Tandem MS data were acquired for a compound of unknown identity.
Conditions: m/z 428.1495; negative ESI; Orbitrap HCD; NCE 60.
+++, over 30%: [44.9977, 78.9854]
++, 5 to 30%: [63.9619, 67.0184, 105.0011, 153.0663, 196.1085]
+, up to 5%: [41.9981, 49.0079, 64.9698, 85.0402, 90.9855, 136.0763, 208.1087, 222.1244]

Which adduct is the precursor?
[M+HCOO]-
Provide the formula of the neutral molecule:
C17H25N3O5S
Molecular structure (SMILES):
O=C(NCCN1CCS(=O)(=O)CC1)C1CCCCN1C(=O)c1ccco1
